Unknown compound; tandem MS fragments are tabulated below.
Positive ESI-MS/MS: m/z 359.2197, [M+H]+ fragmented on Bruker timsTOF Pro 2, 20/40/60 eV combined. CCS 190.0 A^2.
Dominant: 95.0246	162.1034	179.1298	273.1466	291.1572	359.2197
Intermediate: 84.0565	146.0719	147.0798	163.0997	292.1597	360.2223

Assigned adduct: [M+H]+. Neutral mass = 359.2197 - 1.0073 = 358.2124 Da.
Tolerance 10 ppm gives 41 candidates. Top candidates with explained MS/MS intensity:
C15H27FN6O3 -1.2 ppm, 94%
C18H26N6O2 +2.0 ppm, 94%
C16H31N4O3P -2.7 ppm, 92%
C13H27ClN10 +4.3 ppm, 92%
C16H25F3N6 +8.8 ppm, 94%
Fragment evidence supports C18H26N6O2 and C16H25F3N6 equally; accepted formula C18H26N6O2 at +2.0 ppm with RDBE 9.
With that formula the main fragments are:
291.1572 C13H19N6O2+, loss of C5H8
273.1466 C13H17N6O+, loss of C5H10O
179.1298 C9H15N4+, loss of C9H12N2O2
162.1034 C9H12N3+, loss of C9H15N3O2
95.0246 C4H3N2O+, loss of C14H24N4O
Assign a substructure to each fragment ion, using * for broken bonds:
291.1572 *n1nccc1C(=O)NCC1CC(c2nncn2C)CC1O
273.1466 *C1CC(c2nncn2C)CC1CNC(=O)c1ccnn1*
179.1298 *NCC1CC(c2nncn2C)CC1*
162.1034 *CC1CC(c2nncn2C)CC1*
Note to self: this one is Cn1cnnc1C1CC(O)C(CNC(=O)c2ccnn2C2CCCC2)C1, C18H26N6O2.
